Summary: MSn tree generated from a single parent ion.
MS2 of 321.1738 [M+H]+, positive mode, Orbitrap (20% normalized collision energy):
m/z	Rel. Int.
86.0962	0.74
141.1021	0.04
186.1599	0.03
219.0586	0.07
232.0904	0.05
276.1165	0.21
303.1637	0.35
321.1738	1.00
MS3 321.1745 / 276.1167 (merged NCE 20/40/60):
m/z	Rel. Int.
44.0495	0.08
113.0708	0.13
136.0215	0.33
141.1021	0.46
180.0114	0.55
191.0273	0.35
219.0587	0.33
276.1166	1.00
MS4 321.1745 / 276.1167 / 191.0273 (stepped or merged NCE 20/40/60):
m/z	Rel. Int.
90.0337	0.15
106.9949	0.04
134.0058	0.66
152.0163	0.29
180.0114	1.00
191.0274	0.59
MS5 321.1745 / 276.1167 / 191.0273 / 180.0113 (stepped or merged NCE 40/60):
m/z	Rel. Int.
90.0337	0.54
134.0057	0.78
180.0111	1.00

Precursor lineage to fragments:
C16H25N4OS+, minus C2H7N gives C14H18N3OS+, minus C5H11N gives C9H7N2OS+
FORMULA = C16H24N4OS
SMILES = CN(C)CCCNCCCNC(=O)c1nc2ccccc2s1
NAME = N-(3-{[3-(dimethylamino)propyl]amino}propyl)-1,3-benzothiazole-2-carboxamide
